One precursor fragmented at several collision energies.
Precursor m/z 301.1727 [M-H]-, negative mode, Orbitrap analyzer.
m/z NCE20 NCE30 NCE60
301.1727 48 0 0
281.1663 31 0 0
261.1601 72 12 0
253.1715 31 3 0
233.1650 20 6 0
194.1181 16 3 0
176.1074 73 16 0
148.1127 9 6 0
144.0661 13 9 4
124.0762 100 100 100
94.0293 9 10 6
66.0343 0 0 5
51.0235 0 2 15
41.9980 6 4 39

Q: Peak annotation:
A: 281.1663 C15H22FN2O2-, 261.1601 C15H21N2O2-, 253.1715 C14H22FN2O-, 233.1650 C14H21N2O-, 194.1181 C11H16NO2-, 176.1074 C11H14NO-, 124.0762 C7H10NO-, 94.0293 C5H4NO-
Q: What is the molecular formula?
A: C15H24F2N2O2
Q: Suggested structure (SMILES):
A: CC(C)NC(=O)C1CCCC(NC(=O)C2C(C)C2(F)F)C1
